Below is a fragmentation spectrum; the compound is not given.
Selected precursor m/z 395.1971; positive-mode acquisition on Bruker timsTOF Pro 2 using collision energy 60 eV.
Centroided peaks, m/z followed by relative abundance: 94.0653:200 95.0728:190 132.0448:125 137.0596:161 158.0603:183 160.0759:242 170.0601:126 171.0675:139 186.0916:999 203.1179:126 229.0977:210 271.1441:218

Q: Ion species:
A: [M+H]+
Q: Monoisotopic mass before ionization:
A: 394.1893
Q: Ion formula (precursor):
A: C23H27N2O4+
Q: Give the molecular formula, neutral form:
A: C23H26N2O4
Q: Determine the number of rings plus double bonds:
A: 12
Q: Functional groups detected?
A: amide; methoxy; benzene ring; piperidine
Q: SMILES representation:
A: COc1ccc(OCCCC(=O)N2CCC(c3nc4ccccc4o3)CC2)cc1
